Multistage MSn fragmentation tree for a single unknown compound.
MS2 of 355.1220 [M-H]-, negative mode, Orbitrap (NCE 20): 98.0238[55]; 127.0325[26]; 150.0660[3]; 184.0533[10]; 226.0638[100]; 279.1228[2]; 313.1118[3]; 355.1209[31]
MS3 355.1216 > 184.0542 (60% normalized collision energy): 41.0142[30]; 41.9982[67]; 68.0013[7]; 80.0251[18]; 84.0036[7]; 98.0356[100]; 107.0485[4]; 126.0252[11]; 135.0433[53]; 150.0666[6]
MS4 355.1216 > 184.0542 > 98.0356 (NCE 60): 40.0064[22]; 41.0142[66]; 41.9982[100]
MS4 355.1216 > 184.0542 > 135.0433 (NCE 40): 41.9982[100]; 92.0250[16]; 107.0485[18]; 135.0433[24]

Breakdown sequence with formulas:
C18H19N4O2S- -(C11H9NO)-> C7H10N3OS-
formula: C18H20N4O2S
smiles: CC(=O)NC(Cc1c[nH]c2ccccc12)C(=O)Nc1nc(C)c(C)s1
